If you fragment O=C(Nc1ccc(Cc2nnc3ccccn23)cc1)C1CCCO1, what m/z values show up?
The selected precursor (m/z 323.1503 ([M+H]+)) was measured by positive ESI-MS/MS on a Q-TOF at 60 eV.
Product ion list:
# tall (over 30%)
106.0655 132.0558
# medium (5 to 30%)
71.0499 77.0391 78.0343 93.0450 120.0560
# short (up to 5%)
66.0345 79.0547 104.0499 130.0656 131.0614 196.0871 207.0792 223.0978
